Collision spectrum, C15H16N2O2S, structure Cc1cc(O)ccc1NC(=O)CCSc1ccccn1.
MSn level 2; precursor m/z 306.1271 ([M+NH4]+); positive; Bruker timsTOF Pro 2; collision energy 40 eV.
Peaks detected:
	81.0569 | 73 <C5H7N+>
	97.0120 | 71
	97.0282 | 90
	97.0767 | 185
	108.0817 | 92 <C7H10N+>
	109.0767 | 266
	112.0223 | 1000 <C5H6NS+>
	114.0378 | 440
	123.0932 | 86
	134.0841 | 99
	135.0908 | 69
	136.1005 | 97
	137.1078 | 219
	140.0173 | 879
	147.0921 | 104
	149.1081 | 521
	167.1189 | 543
	174.0384 | 235 <C10H8NS+>
	192.0483 | 160 <C10H10NOS+>
	220.0912 | 127
Ion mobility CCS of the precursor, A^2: 176.6
